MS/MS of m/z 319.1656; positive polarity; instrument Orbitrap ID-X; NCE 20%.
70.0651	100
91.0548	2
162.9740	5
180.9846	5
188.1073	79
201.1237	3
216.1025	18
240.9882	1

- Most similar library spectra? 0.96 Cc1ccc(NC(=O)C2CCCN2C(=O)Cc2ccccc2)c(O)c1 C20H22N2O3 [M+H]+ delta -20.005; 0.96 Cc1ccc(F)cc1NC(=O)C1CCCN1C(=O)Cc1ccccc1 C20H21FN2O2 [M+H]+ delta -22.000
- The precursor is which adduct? [M+H]+
- Monoisotopic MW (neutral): 318.1580
- Top-ranked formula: C17H22N2O4
- What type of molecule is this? Amino acids, peptides, and analogues
- Known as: Noopept
- What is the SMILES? C(=O)(Cc1ccccc1)N1CCCC1C(=O)NCC(=O)OCC
